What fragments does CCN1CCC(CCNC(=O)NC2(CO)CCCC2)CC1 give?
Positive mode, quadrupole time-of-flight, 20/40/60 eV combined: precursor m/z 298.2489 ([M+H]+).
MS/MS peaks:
183.1497 / 100 = C10H19N2O+
140.1439 / 59 = C9H18N+
298.2496 / 51 = C16H32N3O2+
112.1124 / 8 = C7H14N+
81.0701 / 7 = C6H9+
157.1704 / 7 = C9H21N2+
84.0811 / 5 = C5H10N+
82.0667 / 2 = C5H8N+
